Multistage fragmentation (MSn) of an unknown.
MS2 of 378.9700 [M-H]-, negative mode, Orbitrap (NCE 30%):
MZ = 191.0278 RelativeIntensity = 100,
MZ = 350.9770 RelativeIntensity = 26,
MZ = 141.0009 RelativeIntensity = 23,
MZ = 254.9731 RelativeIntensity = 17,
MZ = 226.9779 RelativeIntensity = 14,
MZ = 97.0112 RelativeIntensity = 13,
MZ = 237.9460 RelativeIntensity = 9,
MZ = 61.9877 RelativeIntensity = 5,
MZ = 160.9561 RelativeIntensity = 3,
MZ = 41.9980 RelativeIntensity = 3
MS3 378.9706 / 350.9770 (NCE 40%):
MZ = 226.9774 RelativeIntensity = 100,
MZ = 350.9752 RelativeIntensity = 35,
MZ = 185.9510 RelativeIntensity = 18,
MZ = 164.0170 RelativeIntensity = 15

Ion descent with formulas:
C16H9Cl2N2O3S-, minus CO gives C15H9Cl2N2O2S-
Q: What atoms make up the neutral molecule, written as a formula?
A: C16H10Cl2N2O3S
Q: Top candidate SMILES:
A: c1oc2c(Cl)cc(Cl)cc2c(=O)c1C=NNC(=O)c1csc(C)c1
